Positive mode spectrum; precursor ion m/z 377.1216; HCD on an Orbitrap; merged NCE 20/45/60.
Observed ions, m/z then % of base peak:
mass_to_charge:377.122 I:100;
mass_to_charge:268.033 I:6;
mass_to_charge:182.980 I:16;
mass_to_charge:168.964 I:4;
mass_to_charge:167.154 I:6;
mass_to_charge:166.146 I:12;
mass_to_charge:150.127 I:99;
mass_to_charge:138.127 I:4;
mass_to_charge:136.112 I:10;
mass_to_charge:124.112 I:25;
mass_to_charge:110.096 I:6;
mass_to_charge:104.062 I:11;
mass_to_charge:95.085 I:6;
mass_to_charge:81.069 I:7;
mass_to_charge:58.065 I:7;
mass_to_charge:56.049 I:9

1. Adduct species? [M+H]+
2. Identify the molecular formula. C19H25BrN2O
3. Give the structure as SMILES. O=C(CCc1ccccc1Br)N1CC(N2CC3CCCC3C2)C1
